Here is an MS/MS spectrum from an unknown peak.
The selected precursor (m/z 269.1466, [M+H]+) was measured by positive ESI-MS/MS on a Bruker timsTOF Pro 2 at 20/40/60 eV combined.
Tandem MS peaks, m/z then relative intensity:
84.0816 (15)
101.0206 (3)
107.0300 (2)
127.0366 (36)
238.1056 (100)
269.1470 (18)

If [M+H]+ is correct, the neutral compound is 269.1466 - 1.0073 = 268.1393 Da.
Of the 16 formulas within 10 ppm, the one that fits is C14H18F2N2O (+2.3 ppm, RDBE 6).
Working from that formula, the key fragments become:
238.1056 C13H14F2NO+, loss of methylamine (CH5N)
127.0366 C7H5F2+, loss of C7H14N2O
84.0816 C5H10N+, loss of C9H9F2NO
Portions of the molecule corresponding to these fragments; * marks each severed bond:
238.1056 *CC1CCCN1C(=O)Cc1cc(F)ccc1F
127.0366 *Cc1cc(F)ccc1F
Here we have 2-(2,5-difluorophenyl)-1-{2-[(methylamino)methyl]pyrrolidin-1-yl}ethan-1-one, C14H18F2N2O, whose SMILES is CNCC1CCCN1C(=O)Cc1cc(F)ccc1F.
